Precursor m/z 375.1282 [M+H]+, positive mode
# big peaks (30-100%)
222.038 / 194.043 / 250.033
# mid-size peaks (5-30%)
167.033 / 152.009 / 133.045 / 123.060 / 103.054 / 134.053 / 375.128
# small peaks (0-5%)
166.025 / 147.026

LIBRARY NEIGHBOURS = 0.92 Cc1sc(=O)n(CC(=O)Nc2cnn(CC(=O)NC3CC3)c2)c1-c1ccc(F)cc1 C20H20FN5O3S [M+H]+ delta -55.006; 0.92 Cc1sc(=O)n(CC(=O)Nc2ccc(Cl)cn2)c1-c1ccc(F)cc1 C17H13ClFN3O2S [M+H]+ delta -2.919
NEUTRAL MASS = 374.1213
CANDIDATE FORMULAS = C18H19FN4O2S (-0.9 ppm), C10H23N4O9P (+1.8 ppm), C12H22Cl2F2N6O (+2.4 ppm), C13H14F4N8O (-4.7 ppm), C12H24ClFN4O4S (+4.9 ppm); 60 CHNOPSFCl formulas within 5 ppm
FORMULA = C18H19FN4O2S
SMILES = CCc1nn(C)cc1NC(=O)Cn1c(-c2ccc(F)cc2)c(C)sc1=O
INSTRUMENT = Orbitrap ID-X, MSn scans merged into one pseudo-MS2
COLLISION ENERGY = stepped or merged NCE 20/30/40/60
